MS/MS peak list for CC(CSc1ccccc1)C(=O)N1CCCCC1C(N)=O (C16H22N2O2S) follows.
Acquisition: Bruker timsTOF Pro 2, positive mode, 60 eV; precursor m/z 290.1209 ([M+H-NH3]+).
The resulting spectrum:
high (above 30% of base peak): 84.0810	109.0111	123.0269
mid (5-30%): 117.0704	134.0188	149.0425
low (below 5%): 91.0548	115.0548
